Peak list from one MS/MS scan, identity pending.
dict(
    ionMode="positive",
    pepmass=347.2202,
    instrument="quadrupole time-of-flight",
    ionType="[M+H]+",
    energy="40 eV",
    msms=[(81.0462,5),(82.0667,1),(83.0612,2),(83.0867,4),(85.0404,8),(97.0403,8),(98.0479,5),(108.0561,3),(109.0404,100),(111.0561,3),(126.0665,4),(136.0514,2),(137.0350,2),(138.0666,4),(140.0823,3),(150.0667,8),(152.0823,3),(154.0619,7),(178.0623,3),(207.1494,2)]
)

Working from [M+H]+: M = 347.2202 - 1.0073 = 346.2129 Da.
The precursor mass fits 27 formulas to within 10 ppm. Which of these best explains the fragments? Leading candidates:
C14H27FN6O3 +0.2 ppm, 94%
C15H31N4O3P -1.3 ppm, 93%
C17H26N6O2 +3.5 ppm, 100%
C12H27ClN10 +5.9 ppm, 94%
m/z 85.0404 -> C3H5N2O+ (from C17H26N6O2); no match within C12H27ClN10.
Formula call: C17H26N6O2 | +3.5 ppm | RDBE 8
Can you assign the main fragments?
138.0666 C6H8N3O+, loss of C11H19N3O
126.0665 C5H8N3O+, loss of C12H19N3O
109.0404 C5H5N2O+, loss of C12H22N4O
97.0403 C4H5N2O+, loss of C13H22N4O
85.0404 C3H5N2O+, loss of C14H22N4O
83.0867 C6H11+, loss of C11H16N6O2
81.0462 C4H5N2+, loss of C13H22N4O2
All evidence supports C17H26N6O2 with the connectivity Cc1nnc(Cn2nnc(C(=O)NCC3(CC(C)C)CCC3)c2C)o1.
